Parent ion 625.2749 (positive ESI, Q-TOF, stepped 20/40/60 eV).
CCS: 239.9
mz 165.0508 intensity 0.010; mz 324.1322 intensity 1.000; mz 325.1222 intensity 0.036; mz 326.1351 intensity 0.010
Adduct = [2M+Na]+
Formula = C16H19N3O3
Fragments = 324.1322 C16H19N3NaO3+
Rdbe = 9
